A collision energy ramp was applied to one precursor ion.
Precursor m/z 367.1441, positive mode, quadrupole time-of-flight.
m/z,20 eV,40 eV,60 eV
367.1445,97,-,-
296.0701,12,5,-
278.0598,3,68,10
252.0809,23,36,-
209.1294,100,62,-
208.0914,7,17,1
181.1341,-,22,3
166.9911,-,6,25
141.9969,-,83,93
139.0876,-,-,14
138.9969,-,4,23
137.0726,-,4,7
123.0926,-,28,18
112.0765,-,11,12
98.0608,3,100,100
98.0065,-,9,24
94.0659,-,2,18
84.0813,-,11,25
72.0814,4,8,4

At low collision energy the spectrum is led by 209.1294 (C11H17N2O2+); at high energy, 98.0608 (C5H8NO+) takes over.
Question: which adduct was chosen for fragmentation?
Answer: [M+H]+
Question: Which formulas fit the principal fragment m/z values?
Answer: 296.0701 C12H14N3O4S+; 278.0598 C12H12N3O3S+; 252.0809 C11H14N3O2S+; 209.1294 C11H17N2O2+; 208.0914 C10H14N3S+; 181.1341 C10H17N2O+; 166.9911 C6H3N2O2S+; 141.9969 C5H4NO2S+
Question: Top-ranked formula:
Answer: C16H22N4O4S
Question: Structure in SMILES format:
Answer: C(NC(=O)C1CCCN(C(=O)N2CCCC2)C1)c1nc(C(=O)O)cs1
